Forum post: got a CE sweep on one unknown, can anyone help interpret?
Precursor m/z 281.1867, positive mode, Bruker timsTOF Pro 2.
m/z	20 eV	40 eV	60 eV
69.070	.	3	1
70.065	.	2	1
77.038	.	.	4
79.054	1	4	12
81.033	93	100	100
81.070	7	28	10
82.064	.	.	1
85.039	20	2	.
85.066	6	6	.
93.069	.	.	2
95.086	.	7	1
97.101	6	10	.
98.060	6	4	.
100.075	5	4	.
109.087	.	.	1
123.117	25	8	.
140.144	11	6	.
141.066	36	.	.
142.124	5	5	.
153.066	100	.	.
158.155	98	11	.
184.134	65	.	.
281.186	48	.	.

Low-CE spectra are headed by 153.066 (C7H9N2O2+); high-CE spectra are headed by 81.033 (C5H5O+).
Adduct	[M+H]+
Fragments	184.134 C10H18NO2+; 158.155 C9H20NO+; 153.066 C7H9N2O2+; 141.066 C6H9N2O2+; 140.144 C9H18N+; 123.117 C9H15+; 97.101 C7H13+; 85.039 C3H5N2O+
Formula	C15H24N2O3
Smiles	CC(C)(C)C1OCCC1CNC(=O)NCc1ccco1
